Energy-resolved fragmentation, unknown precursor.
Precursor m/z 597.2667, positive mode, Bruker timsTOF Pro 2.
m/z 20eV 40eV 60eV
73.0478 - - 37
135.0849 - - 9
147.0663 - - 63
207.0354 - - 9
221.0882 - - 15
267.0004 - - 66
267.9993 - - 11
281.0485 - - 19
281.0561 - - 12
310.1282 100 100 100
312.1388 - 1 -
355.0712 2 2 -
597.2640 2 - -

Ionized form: [2M+Na]+
Which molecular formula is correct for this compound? C14H17N5O2
Record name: 1-ethyl-2,4-dioxo-3-{[1-(propan-2-yl)-1H-pyrazol-3-yl]methyl}-1,2,3,4-tetrahydropyrimidine-5-carbonitrile
Propose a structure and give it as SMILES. CCn1cc(C#N)c(=O)n(Cc2ccn(C(C)C)n2)c1=O
